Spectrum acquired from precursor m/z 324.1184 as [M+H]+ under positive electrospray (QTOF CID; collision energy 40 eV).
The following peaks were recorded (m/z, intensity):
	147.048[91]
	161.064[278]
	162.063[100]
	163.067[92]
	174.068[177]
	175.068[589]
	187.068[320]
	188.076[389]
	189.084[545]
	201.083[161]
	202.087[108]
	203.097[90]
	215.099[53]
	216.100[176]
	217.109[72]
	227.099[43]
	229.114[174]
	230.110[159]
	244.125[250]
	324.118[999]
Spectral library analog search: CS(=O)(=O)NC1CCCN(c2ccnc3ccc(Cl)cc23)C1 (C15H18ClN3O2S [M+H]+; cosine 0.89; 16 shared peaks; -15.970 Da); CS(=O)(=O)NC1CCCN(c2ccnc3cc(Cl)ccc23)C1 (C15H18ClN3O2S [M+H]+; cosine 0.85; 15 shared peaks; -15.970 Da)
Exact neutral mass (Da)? 323.1104
Formulas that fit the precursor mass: C11H21ClF3NO4 (0.0 ppm), C23H14FN (+0.3 ppm), C15H18FN3O2S (+2.3 ppm), C13H20F2NO4P (+4.1 ppm), C12H20Cl2FN5 (+9.7 ppm); 56 CHNOPSFCl formulas within 10 ppm
What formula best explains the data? C15H18FN3O2S
Molecular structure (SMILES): CS(=O)(=O)NC1CCCN(c2ccnc3cc(F)ccc23)C1
